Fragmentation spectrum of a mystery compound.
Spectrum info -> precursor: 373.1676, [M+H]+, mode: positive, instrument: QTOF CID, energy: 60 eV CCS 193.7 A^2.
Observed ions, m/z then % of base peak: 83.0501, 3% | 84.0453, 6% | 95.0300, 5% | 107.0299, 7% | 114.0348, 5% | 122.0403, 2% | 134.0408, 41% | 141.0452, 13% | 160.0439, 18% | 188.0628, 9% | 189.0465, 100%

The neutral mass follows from [M+H]+ as 373.1676 - 1.0073 = 372.1603 Da.
We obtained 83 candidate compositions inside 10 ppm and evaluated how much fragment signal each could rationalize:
C12H21FN10OS -0.4 ppm, 100%
C10H23F2N8O3P +1.2 ppm, 99%
C19H21FN4O3 +1.5 ppm, 100%
C13H22FN8O2P +4.3 ppm, 100%
Fragment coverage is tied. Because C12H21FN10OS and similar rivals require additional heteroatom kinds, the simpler C19H21FN4O3 is chosen (+1.5 ppm; RDBE 11).
Fragment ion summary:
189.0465 C10H6FN2O+, loss of C9H16N2O2
188.0628 C10H7FN3+, loss of C9H15NO3
160.0439 C9H5FN2+, loss of C10H17N2O3
141.0452 C9H5N2+, loss of C10H17FN2O3
84.0453 C4H6NO+, loss of C15H16FN3O2
Matched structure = 1-(2-fluorophenyl)-N-[1-(oxan-4-yl)-2-oxopyrrolidin-3-yl]-1H-pyrazole-3-carboxamide, C19H21FN4O3, c1cccc(F)c1-n1ccc(C(=O)NC2CCN(C3CCOCC3)C2=O)n1
